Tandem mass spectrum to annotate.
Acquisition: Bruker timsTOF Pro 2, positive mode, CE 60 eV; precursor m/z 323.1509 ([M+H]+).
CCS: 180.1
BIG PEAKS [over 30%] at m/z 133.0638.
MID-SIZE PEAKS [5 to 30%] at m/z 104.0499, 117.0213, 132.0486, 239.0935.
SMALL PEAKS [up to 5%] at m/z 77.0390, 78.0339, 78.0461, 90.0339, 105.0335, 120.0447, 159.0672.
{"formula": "C18H18N4O2", "smiles": "CCC1CN(C(=O)c2ccc3c(c2)nnn3C)c2ccccc2O1"}
